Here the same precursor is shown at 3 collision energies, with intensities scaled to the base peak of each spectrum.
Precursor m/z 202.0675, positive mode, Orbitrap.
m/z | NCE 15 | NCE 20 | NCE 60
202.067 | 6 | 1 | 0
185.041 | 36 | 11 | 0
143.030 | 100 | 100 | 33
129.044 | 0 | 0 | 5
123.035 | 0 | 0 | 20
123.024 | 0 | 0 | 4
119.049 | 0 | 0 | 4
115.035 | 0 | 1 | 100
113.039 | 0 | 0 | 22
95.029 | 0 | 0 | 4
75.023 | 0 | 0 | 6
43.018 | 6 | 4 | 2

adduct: [M+H]+
fragments: 185.041 C9H7F2O2+, 115.035 C6H5F2+
formula: C9H9F2NO2
smiles: NC(CC(=O)O)c1ccc(F)cc1F
